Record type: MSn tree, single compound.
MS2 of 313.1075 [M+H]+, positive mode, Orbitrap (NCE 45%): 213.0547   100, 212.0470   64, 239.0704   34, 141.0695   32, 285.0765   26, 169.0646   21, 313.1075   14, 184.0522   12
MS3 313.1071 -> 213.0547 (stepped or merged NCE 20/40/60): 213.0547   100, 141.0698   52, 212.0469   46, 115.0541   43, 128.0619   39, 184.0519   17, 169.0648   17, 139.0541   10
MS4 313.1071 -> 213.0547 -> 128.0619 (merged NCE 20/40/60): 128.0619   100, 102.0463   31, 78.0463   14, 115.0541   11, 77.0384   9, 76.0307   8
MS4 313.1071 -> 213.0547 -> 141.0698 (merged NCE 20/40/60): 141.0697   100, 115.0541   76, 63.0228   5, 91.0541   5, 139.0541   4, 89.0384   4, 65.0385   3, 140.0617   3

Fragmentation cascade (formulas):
C18H17O5+ -(C5H8O2)-> C13H9O3+
Chemical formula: C18H16O5
Structure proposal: CCOC(=O)C(C)Oc1ccc2c(c1)oc(=O)c1ccccc12
Annotated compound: ethyl 2-(6-oxobenzo[c]chromen-3-yl)oxypropanoate
